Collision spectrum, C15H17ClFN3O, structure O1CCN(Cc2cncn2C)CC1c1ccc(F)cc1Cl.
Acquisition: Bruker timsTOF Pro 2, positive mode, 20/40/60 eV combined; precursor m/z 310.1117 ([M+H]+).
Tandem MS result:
83.0610|16% = C4H7N2+,95.0610|13%,143.0068|12% = C7H5ClF+,148.0568|7% = C9H7FN+,162.0722|8% = C10H9FN+,198.0491|14% = C10H10ClFN+,228.0598|27% = C11H12ClFNO+,310.1122|100% = C15H18ClFN3O+
